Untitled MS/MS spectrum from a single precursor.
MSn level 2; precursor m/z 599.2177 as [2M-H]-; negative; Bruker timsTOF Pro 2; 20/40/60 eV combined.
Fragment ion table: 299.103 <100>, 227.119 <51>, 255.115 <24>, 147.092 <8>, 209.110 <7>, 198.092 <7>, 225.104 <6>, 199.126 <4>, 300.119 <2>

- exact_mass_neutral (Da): 300.1110
- Parent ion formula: C32H31N4O8-
- Fragment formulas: 299.103 C16H15N2O4-; 255.115 C15H15N2O2-; 227.119 C14H15N2O-; 225.104 C14H13N2O-; 209.110 C14H13N2-; 199.126 C13H15N2-; 147.092 C9H11N2-
- Propose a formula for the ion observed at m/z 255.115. C15H15N2O2-
- Molecular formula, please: C16H16N2O4
- Unsaturation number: 10
- Substructure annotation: carboxylic acid; amide; pyridine; furan
- Proposed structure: N1(C(=O)c2cc(C)c(C)cn2)CCc2occc2C1C(=O)O
